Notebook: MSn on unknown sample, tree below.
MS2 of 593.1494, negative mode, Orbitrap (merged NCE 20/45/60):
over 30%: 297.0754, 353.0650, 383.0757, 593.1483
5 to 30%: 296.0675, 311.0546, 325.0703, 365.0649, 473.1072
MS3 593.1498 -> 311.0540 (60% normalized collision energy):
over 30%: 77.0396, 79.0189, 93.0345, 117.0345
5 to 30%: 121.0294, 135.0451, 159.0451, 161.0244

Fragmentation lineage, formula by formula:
C27H29O15- -(C10H18O9)-> C17H11O6-
Q: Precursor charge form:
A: [M-H]-
Q: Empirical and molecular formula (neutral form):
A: C27H30O15
Q: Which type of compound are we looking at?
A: Phenylpropanoids and polyketides > Flavonoids > Flavonoid glycosides
Q: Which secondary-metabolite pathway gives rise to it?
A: Shikimates and Phenylpropanoids > Flavonoids
Q: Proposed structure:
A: O=c1cc(-c2ccc(O)cc2)oc2c(C3OC(CO)C(O)C(O)C3O)c(O)c(C3OC(CO)C(O)C(O)C3O)c(O)c12
Q: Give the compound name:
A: Vicenin 2
Q: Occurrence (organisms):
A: Passiflora incarnata, Citrus reticulata, Citrus deliciosa, Vicia faba and 81 more
